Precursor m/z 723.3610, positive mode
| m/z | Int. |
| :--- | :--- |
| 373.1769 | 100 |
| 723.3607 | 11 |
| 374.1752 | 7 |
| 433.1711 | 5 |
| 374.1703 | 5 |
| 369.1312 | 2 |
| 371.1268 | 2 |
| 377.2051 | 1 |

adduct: [2M+Na]+
neutral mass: 350.1855
formula: C19H22N6O
instrument: Bruker timsTOF Pro 2
collision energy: 20 eV
ccs: 260.6
